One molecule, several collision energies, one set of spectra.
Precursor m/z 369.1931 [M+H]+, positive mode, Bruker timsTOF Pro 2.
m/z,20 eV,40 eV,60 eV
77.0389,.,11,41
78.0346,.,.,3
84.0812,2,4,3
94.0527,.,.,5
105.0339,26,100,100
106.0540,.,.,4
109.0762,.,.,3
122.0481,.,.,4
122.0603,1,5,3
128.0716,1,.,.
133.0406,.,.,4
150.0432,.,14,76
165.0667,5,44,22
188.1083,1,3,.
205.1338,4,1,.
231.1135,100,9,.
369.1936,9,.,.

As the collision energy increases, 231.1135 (C13H15N2O2+) gives way to 105.0339 (C7H5O+) as the dominant ion.
formula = C20H24N4O3
smiles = COc1ncc(C)cc1NC(=O)N1CCC(NC(=O)c2ccccc2)CC1
name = 4-benzamido-N-(2-methoxy-5-methylpyridin-3-yl)piperidine-1-carboxamide
